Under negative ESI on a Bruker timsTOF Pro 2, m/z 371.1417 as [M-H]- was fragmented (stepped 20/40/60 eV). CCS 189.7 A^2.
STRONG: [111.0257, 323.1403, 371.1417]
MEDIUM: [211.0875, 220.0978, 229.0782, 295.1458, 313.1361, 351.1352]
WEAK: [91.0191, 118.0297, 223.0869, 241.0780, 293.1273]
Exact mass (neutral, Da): 372.1485. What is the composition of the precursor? C20H20FN2O4-. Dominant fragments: 351.1352 C20H19N2O4-; 323.1403 C19H19N2O3-; 313.1361 C18H18FN2O2-; 295.1458 C18H19N2O2-; 223.0869 C14H11N2O-; 211.0875 C13H11N2O-; 111.0257 C6H4FO-; 91.0191 C6H3O-. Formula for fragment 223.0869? C14H11N2O-. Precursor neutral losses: FH (hydrogen fluoride) to 351.1352. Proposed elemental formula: C20H21FN2O4. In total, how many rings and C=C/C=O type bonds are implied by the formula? 11. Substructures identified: amide, alcohol, benzene ring, piperidine, aryl fluoride. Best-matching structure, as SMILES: O=C(COc1ccccc1F)Nc1cccc(C(=O)N2CCC(O)CC2)c1. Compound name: 2-(2-fluorophenoxy)-N-[3-(4-hydroxypiperidine-1-carbonyl)phenyl]acetamide.
